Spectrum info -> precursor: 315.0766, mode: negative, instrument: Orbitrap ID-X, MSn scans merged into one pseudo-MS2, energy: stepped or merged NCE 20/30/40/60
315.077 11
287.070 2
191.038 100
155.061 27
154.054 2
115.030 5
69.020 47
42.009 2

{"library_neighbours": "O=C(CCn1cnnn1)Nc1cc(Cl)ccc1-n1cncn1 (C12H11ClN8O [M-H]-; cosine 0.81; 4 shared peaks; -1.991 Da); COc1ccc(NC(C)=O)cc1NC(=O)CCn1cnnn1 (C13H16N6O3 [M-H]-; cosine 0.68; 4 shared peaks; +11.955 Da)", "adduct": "[M-H]-", "formula": "C14H13ClN6O", "fragments": "191.038 C10H8ClN2-, 155.061 C10H7N2-, 69.020 CHN4-", "smiles": "O=C(CCn1cnnn1)Nc1cc(-n2cccc2)ccc1Cl"}
